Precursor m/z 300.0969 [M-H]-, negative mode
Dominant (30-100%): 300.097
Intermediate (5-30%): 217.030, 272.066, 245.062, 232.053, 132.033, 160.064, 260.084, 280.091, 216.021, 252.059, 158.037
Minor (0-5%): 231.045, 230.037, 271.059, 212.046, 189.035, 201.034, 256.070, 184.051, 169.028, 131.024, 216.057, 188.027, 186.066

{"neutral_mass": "301.1038", "candidate_formulas": "C14H18F2NO2P (-0.5 ppm), C13H14F3N3O2 (+1.2 ppm), C12H19ClF3NO2 (-4.9 ppm), C13H20ClN3OS (+8.7 ppm); 36 CHNOPSFCl formulas within 10 ppm", "formula": "C13H14F3N3O2", "groups": "amide, benzene ring, imidazole, trifluoromethyl", "smiles": "CCn1c(=O)[nH]c2cc(C(=O)N(C)CC(F)(F)F)ccc21", "instrument": "Bruker timsTOF Pro 2", "collision_energy": "stepped 20/40/60 eV", "ccs": "167.8"}
